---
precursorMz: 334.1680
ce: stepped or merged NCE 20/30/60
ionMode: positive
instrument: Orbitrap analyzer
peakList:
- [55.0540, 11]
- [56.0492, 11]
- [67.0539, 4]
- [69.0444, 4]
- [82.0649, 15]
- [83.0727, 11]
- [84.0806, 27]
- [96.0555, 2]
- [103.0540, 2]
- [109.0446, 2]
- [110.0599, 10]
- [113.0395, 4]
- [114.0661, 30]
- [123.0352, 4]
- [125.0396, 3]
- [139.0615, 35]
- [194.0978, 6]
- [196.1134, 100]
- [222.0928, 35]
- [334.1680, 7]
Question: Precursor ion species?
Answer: [M+H]+
Question: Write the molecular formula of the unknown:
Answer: C16H20FN5O2
Question: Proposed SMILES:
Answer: Cn1cnc(CNC(=O)N2CCCC2COc2ccc(F)cc2)n1
